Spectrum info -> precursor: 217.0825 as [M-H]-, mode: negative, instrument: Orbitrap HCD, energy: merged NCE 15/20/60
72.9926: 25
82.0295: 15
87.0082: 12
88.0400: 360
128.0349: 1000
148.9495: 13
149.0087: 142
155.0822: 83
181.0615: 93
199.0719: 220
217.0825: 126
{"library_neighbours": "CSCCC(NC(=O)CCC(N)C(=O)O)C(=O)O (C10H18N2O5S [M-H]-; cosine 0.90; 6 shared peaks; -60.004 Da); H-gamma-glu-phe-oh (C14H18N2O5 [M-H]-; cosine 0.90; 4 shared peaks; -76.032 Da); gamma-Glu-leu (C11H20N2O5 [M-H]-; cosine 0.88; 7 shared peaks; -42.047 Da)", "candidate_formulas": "C11H19ClS (+0.8 ppm), C8H14N2O5 (-2.3 ppm), C9H15FN2OS (+4.0 ppm), C14H12F2 (-4.3 ppm)", "formula": "C8H14N2O5", "neutral_losses": "H2O (water) to 199.0719; H4O2 (two waters) to 181.0615; C5H7NO3 (pyroglutamic acid) to 88.0400", "name": "Gamma-Glutamylalanine", "smiles": "CC(NC(=O)CCC(N)C(=O)O)C(=O)O"}
